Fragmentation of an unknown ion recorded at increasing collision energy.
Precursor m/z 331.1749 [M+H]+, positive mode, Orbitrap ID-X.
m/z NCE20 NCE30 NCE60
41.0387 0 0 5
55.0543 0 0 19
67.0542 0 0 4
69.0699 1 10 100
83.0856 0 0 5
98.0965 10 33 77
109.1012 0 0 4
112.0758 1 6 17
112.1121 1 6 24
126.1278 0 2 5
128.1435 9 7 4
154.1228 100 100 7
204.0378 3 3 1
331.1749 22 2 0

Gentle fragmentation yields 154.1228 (C9H16NO+) as the main ion, while stronger fragmentation makes 69.0699 (C5H9+) the main ion.
formula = C15H21F3N4O
smiles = CC1(C)CN(C(=O)NCc2nccc(C(F)(F)F)n2)CCC1C
